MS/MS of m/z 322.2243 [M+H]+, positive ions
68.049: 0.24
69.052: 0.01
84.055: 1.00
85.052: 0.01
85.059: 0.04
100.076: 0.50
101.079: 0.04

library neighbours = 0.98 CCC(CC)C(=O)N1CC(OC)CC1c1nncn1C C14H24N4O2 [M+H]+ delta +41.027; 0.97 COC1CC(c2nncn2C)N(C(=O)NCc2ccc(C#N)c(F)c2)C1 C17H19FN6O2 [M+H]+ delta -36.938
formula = C16H27N5O2
precursor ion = C16H28N5O2+
fragments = 100.076 C5H10NO+; 84.055 C3H6N3+; 68.049 C4H6N+
smiles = COC1CC(c2nncn2C)N(C(=O)NC(C)C2CCCC2)C1
instrument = Bruker timsTOF Pro 2
collision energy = 40 eV
ccs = 182.0
